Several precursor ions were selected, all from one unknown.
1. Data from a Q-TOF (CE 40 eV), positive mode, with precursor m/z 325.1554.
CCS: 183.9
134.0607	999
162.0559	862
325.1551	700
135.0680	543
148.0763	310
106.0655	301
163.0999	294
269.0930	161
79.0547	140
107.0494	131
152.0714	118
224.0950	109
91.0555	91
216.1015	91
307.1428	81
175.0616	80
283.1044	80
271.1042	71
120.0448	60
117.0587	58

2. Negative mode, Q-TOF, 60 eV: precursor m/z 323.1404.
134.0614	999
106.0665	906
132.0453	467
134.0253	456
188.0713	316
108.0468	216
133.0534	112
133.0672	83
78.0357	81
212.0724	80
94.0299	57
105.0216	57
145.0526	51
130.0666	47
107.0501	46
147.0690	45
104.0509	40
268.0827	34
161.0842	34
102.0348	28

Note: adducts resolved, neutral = 324.1481 from 325.1554 as [M+H]+, 324.1477 from 323.1404 as [M-H]-.
1. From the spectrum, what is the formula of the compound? C19H20N2O3
2. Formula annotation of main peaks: from the [M+H]+ precursor, 162.0559 C9H8NO2+, 148.0763 C9H10NO+, 135.0680 C8H9NO+, 134.0607 C8H8NO+, 106.0655 C7H8N+
3. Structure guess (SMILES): CC1(C)Cc2cc(NC(=O)c3cc(C4CC4)[nH]c(=O)c3)ccc2O1
